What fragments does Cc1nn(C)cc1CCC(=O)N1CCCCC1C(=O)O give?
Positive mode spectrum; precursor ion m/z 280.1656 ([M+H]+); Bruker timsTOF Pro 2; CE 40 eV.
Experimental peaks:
Intense (above 30% of base peak)	84.082 [C5H10N+],109.077 [C6H9N2+]
Moderate (5-30%)	130.087 [C6H12NO2+],151.088 [C8H11N2O+],169.098
Faint (below 5%)	97.077 [C5H9N2+],123.092 [C7H11N2+]
